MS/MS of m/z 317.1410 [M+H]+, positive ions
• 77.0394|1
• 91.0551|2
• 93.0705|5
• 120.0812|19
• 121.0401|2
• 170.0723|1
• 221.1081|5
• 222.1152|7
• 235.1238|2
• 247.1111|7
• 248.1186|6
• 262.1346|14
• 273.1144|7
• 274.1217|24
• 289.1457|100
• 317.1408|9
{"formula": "C19H16N4O", "precursor_ion": "C19H17N4O+", "groups": "benzene ring; imidazole", "smiles": "Cc1cc2nc(-c3ccc(Oc4cnccn4)cc3)[nH]c2cc1C", "instrument": "Bruker timsTOF Pro 2", "collision_energy": "40 eV"}
